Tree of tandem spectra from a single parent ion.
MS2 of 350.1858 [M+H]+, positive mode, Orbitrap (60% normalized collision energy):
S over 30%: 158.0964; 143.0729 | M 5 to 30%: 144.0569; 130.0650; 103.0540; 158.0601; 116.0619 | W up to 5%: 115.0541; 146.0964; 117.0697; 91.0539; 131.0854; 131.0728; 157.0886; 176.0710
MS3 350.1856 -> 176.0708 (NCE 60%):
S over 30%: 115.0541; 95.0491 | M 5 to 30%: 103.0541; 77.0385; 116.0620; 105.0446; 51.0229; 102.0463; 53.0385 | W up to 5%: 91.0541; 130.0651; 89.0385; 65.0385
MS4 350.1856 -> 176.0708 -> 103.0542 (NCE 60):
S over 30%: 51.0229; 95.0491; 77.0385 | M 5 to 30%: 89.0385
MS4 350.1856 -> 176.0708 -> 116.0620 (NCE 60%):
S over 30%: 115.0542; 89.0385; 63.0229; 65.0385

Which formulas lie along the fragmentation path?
C21H24N3O2+ -(C11H14N2)-> C10H10NO2+ -(C2H3NO2)-> C8H7+
C21H24N3O2+ -(C11H14N2)-> C10H10NO2+ -(CH2NO2)-> C9H8+
Neutral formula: C21H23N3O2. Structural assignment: Cc1[nH]c2ccccc2c1CCNCc1ccc(C=CC(=O)NO)cc1. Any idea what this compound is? Panobinostat.
